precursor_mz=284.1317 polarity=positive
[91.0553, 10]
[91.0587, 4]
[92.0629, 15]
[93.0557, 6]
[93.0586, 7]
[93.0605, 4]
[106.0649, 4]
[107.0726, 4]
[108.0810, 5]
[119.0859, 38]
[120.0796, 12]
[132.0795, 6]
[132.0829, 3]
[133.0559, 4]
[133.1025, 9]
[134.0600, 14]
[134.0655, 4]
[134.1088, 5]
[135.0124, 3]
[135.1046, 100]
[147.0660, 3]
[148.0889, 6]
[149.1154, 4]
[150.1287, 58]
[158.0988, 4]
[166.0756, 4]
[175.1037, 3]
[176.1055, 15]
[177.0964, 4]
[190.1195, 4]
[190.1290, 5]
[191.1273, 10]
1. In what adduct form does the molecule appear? [M+H]+
2. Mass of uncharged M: 283.1242
3. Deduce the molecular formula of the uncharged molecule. C14H21NO3S
4. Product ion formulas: 176.1055 C11H14NO+, 150.1287 C10H16N+, 135.1046 C9H13N+, 134.0600 C8H8NO+, 120.0796 C8H10N+, 119.0859 C9H11+, 92.0629 C7H8+, 91.0553 C7H7+
5. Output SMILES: CCS(=O)(=O)CC(=O)NCc1cccc(C(C)C)c1
6. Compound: 2-(ethanesulfonyl)-N-{[3-(propan-2-yl)phenyl]methyl}acetamide
7. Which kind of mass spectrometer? Bruker timsTOF Pro 2
8. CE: 40 eV
9. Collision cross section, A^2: 164.1
